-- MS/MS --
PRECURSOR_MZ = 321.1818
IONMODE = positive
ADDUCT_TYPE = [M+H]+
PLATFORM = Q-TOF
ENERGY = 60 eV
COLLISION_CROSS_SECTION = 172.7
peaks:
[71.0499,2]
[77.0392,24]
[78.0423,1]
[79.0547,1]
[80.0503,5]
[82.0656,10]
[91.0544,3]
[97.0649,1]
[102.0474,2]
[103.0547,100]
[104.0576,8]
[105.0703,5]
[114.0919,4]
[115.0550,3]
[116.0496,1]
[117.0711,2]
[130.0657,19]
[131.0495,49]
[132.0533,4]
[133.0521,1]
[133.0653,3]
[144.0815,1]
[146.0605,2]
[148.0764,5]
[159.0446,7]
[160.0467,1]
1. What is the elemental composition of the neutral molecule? C17H24N2O4
2. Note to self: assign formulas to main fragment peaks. 131.0495 C9H7O+, 130.0657 C9H8N+, 103.0547 C8H7+, 82.0656 C5H8N+, 77.0392 C6H5+
3. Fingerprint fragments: 91.0544 = benzyl/tropylium; 77.0392 = phenyl
4. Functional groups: amide; methoxy; benzene ring; pyrrolidine
5. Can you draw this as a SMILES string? O=C(N)c1ccccc1CCC(=O)N1CC(OC)CC1COC
